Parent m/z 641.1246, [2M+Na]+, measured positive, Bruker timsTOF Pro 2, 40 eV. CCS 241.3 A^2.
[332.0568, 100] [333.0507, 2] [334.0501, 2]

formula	C14H15NO5S
